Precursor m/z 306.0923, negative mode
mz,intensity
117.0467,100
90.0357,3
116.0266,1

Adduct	[M-H]-
Formula	C14H17N3O3S
Smiles	CC1(C)CN(C(=O)c2n[nH]c3ccccc23)CCS1(=O)=O
Instrument	Bruker timsTOF Pro 2
Collision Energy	60 eV
Ccs	168.8
